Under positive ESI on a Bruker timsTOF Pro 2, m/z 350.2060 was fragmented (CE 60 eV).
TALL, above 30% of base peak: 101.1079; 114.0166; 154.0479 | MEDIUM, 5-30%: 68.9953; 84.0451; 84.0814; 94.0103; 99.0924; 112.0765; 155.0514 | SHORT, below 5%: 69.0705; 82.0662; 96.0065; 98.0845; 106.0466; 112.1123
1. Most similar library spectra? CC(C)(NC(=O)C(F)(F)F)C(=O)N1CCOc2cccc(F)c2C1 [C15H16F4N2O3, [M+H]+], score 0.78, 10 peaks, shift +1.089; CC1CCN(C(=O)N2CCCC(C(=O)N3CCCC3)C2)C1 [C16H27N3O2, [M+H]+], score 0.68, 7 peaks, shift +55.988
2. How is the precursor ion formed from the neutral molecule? [M+H]+
3. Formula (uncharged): C16H26F3N3O2
4. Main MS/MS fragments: 154.0479 C5H7F3NO+, 114.0166 C2H3F3NO+, 112.0765 C6H10NO+, 101.1079 C5H13N2+, 94.0103 C2H2F2NO+, 84.0814 C5H10N+, 84.0451 C4H6NO+, 68.9953 CF3+
5. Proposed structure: CC1CN(C(=O)C(C)(C)NC(=O)C(F)(F)F)CCN1C1CCCC1
